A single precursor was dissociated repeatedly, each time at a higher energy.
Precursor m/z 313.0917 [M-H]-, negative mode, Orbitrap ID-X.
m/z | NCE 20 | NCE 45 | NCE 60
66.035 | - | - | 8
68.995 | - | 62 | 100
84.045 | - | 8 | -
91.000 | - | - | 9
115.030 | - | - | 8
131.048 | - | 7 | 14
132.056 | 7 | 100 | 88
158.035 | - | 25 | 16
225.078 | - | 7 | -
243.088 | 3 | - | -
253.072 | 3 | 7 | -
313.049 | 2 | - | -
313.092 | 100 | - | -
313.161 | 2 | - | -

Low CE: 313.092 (C13H12F3N4O2-) most intense. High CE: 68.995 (CF3-) most intense.
1. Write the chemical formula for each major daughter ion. 158.035 C8H4N3O-, 132.056 C7H6N3-, 131.048 C7H5N3-, 68.995 CF3-
2. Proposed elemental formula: C13H13F3N4O2
3. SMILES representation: Nc1ccn2ncc(C(=O)N3CCOC(C(F)(F)F)C3)c2c1
